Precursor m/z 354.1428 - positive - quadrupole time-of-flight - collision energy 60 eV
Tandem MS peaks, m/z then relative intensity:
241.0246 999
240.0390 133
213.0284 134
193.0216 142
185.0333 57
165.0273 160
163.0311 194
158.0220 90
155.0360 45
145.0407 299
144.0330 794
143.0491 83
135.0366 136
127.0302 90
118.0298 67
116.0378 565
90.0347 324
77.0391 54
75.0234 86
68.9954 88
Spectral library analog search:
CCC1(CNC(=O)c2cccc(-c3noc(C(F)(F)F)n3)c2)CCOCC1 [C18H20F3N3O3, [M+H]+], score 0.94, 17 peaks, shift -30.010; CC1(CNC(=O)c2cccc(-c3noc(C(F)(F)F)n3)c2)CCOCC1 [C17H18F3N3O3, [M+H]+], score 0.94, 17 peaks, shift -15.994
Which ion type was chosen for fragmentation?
[M+H]+
State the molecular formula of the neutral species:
C17H18F3N3O2
Interpreted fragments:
240.0390 C10H5F3N3O+; 213.0284 C9H4F3N2O+; 185.0333 C8H4F3N2+; 143.0491 C10H7O+; 77.0391 C6H5+; 75.0234 C6H3+; 68.9954 CF3+
Marker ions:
77.0391 = phenyl
Candidate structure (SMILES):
CC(C)N(C(=O)c1ccc(-c2noc(C(F)(F)F)n2)cc1)C1CCC1
